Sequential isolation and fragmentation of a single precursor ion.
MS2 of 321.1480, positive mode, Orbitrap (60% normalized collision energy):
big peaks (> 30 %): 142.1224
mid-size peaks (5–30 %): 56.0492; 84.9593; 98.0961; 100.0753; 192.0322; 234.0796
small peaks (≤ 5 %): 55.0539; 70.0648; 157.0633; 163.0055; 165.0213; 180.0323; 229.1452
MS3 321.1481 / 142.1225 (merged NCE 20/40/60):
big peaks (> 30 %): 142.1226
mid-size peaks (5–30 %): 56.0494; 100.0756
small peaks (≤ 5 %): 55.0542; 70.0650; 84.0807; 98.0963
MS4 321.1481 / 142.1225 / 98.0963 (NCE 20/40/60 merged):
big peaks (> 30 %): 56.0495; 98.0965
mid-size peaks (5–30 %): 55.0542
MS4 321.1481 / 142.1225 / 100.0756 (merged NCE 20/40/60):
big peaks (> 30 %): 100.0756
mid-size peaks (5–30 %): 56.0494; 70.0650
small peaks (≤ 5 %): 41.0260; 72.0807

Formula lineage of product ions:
C16H22ClN4O+, minus C8H6ClN3 gives C8H16NO+, minus C2H4O gives C6H12N+
C16H22ClN4O+, minus C8H6ClN3 gives C8H16NO+, minus C3H6 gives C5H10NO+
{"adduct": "[M+H]+", "formula": "C16H21ClN4O", "smiles": "Clc1ccc2c(NCCCCN3CCOCC3)ncnc2c1"}
